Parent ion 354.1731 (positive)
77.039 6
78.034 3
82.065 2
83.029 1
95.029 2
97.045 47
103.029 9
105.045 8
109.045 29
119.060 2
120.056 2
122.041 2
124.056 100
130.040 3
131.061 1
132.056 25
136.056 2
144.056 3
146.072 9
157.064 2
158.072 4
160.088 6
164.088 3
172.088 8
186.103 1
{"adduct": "[M+H]+", "formula": "C19H20FN5O", "precursor_ion": "C19H21FN5O+", "fragments": "124.056 C7H7FN+; 109.045 C7H6F+; 105.045 C6H5N2+; 103.029 C6H3N2+; 97.045 C6H6F+", "diagnostic_ions": "109.045 = fluorobenzyl; 77.039 = phenyl", "smiles": "N#Cc1cccnc1N1CCCN(C(C(N)=O)c2ccc(F)cc2)CC1", "instrument": "Bruker timsTOF Pro 2", "collision_energy": "60 eV", "ccs": "179.0"}
